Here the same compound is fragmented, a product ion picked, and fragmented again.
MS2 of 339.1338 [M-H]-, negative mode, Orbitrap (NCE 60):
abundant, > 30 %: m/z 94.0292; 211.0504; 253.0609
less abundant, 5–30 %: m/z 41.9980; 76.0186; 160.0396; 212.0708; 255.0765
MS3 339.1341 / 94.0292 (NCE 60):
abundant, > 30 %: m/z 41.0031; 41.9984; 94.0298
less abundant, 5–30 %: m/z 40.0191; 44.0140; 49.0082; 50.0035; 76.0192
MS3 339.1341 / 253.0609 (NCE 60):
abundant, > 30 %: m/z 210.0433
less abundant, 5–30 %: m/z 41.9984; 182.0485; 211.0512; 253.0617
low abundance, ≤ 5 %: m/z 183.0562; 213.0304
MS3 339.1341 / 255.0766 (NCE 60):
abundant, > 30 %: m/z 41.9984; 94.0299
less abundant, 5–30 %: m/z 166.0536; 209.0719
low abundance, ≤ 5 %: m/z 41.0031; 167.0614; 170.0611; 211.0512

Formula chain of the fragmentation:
C19H19N2O4-, minus C14H15NO3 gives C5H4NO-
C19H19N2O4-, minus C5H10O gives C14H9N2O3-
C19H19N2O4-, minus C5H8O gives C14H11N2O3-
Q: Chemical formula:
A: C19H20N2O4
Q: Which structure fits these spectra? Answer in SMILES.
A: CC(=O)c1cccc(NC(=O)c2ccc(OC3CCOCC3)nc2)c1
Q: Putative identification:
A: N-(3-acetylphenyl)-6-(oxan-4-yloxy)pyridine-3-carboxamide
